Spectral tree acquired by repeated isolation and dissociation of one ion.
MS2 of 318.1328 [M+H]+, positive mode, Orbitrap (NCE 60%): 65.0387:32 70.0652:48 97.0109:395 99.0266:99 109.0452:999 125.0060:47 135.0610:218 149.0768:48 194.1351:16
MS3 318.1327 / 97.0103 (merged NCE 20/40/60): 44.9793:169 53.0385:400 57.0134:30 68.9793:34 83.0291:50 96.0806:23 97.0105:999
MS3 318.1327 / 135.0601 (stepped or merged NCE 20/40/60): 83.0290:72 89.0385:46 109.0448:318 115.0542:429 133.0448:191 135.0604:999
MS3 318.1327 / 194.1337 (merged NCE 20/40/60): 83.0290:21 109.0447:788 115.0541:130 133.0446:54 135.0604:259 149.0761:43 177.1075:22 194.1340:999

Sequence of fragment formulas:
C18H21FNOS+, minus C13H16FNO gives C5H5S+
C18H21FNOS+, minus C9H13NOS gives C9H8F+
C18H21FNOS+, minus C6H4OS gives C12H17FN+
- Which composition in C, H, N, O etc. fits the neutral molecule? C18H20FNOS
- What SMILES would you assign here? c1csc(CC(=O)N2CCCCC(c3ccc(F)cc3)C2)c1
